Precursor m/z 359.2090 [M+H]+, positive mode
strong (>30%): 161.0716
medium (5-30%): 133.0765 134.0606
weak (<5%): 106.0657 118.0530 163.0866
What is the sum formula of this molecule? C19H26N4O3. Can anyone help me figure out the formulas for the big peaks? 161.0716 C9H9N2O+, 134.0606 C8H8NO+, 133.0765 C8H9N2+. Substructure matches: amide; pyridine; piperidine. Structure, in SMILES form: NC(=O)C1CCC(C2CCN(C(=O)c3ccc(NC4CC4)nc3)CC2)O1. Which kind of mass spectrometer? Bruker timsTOF Pro 2. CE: 40 eV.
